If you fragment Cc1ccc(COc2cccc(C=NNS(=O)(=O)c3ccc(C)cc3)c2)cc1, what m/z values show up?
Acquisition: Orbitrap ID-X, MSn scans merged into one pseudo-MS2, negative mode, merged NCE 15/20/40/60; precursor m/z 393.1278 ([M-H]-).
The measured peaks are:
strong (>30%): 63.9623 91.0552 155.0168
medium (5-30%): 107.0502
